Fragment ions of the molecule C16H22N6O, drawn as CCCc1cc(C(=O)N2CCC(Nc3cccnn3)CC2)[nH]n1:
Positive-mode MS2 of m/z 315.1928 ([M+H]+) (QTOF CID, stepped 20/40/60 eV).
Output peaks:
Tall: 315.1938 [C16H23N6O+],137.0720 [C7H9N2O+]. Medium: 232.1202,220.1455 [C12H18N3O+],179.1301 [C9H15N4+],108.0326,96.0562 [C4H6N3+]. Short: 166.0985 [C8H12N3O+].
Collision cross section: 175.2
